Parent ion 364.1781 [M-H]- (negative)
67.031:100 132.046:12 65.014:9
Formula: C20H23N5O2
Fragments: 132.046 C8H6NO-; 67.031 C3H3N2-; 65.014 C3HN2-
Smiles: n1cccn1Cc1ccccc1C(=O)NC1CC(Cn2cccn2)CC1O
Instrument: Bruker timsTOF Pro 2
Collision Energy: 60 eV
Ccs: 191.9
